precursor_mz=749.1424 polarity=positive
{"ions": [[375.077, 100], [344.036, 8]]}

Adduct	[2M+H]+
Formula	C16H14N4O5S
Instrument	Bruker timsTOF Pro 2
Collision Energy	20 eV
Ccs	246.3
